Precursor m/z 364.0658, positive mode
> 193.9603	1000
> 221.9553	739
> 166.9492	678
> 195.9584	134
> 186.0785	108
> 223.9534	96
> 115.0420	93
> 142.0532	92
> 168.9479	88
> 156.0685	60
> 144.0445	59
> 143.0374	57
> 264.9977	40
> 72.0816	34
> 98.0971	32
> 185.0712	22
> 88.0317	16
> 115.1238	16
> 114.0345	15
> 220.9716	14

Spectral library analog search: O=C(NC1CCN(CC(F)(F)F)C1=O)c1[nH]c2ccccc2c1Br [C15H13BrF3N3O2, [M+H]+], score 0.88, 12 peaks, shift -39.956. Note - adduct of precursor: [M+H]+. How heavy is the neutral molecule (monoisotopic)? 363.0582. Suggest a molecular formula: C16H18BrN3O2. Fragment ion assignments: 221.9553 C9H5BrNO+; 193.9603 C8H5BrN+; 186.0785 C11H10N2O+; 142.0532 C9H6N2+; 115.0420 C8H5N+. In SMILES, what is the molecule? CCCC1C(=O)NCCN1C(=O)c1[nH]c2ccccc2c1Br. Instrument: Bruker timsTOF Pro 2. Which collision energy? 60 eV. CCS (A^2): 174.1.
